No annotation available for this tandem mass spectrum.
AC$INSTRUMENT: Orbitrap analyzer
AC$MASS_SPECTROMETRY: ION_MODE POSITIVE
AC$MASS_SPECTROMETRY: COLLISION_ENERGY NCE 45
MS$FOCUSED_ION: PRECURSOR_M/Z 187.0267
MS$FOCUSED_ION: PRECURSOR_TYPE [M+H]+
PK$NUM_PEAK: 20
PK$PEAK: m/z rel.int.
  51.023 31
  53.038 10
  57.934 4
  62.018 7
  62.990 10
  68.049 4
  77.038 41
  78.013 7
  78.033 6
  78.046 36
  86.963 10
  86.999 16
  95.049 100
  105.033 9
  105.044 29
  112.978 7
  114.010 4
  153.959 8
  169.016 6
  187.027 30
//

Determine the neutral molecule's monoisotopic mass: 186.0196. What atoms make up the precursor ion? C7H8ClN2O2+. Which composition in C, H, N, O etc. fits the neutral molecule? C7H7ClN2O2. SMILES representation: C1(c2[nH]nc(C(=O)O)c2Cl)CC1. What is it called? 4-chloro-3-cyclopropyl-1H-pyrazole-5-carboxylic acid.
